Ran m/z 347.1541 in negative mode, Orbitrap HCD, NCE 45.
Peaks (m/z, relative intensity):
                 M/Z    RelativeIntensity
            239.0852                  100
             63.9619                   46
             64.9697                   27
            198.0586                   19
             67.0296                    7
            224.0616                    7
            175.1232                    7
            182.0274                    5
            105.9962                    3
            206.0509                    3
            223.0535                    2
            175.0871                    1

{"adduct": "[M-H]-", "formula": "C17H24N4O2S", "smiles": "Cc1ccc(S(=O)(=O)NC2CC(Cn3cccn3)C2)cc1N(C)C"}
